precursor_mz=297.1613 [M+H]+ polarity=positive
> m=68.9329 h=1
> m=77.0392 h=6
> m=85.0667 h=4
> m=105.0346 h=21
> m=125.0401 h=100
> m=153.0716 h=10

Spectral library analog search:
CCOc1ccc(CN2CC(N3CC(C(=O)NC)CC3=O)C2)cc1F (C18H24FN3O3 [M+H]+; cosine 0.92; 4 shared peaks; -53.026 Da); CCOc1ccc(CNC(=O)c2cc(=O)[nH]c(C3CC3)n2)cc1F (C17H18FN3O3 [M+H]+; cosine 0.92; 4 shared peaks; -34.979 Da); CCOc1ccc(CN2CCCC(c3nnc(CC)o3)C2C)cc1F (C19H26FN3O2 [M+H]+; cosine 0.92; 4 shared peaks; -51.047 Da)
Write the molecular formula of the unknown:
C15H21FN2O3
Elemental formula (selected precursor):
C15H22FN2O3+
Exercise: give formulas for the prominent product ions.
153.0716 C9H10FO+, 125.0401 C7H6FO+, 85.0667 C5H9O+
Structure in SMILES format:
CCOc1ccc(CNC(=O)NCC2CCOC2)cc1F
Which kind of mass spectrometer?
Bruker timsTOF Pro 2
Collision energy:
40 eV
CCS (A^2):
245.4
